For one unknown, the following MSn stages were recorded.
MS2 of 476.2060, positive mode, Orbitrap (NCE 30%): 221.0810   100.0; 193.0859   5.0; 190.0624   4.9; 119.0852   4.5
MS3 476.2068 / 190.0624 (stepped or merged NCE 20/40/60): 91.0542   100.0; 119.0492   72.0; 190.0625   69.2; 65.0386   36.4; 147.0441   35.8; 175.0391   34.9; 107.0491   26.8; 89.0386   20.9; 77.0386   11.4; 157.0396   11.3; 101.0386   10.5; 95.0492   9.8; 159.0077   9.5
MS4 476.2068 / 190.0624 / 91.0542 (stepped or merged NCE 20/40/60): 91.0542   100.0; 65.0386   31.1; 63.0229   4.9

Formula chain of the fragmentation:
C28H30NO6+, minus C17H20NO3 gives C11H10O3+, minus C4H3O3 gives C7H7+
Which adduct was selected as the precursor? [M+H]+. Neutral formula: C28H29NO6. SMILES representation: COc1cc(C=Cc2ccc(NC(=O)C=Cc3cc(OC)c(OC)c(OC)c3)cc2)cc(OC)c1. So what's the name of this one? STAT3-IN-1.
